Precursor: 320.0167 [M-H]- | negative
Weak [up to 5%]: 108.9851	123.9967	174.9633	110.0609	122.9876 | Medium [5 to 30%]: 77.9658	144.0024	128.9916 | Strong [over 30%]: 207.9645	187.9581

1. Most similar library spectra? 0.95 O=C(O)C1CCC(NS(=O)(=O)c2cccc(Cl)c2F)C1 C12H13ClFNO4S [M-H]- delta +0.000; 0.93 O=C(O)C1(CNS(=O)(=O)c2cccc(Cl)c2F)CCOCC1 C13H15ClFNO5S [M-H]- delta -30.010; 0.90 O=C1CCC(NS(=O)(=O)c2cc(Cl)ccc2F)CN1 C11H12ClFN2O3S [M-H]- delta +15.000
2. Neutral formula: C12H13ClFNO4S
3. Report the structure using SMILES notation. O=C(O)C1CCC(NS(=O)(=O)c2ccc(Cl)cc2F)C1
4. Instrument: Bruker timsTOF Pro 2
5. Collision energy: 40 eV
6. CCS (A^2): 165.7
